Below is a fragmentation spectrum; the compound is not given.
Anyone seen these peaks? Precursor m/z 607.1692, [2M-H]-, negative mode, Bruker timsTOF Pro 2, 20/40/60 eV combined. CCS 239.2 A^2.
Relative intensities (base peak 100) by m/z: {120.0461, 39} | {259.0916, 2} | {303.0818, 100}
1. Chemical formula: C15H16N2O3S
2. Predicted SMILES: CCC(NC(=O)c1cccc(C(=O)O)c1)c1ncc(C)s1
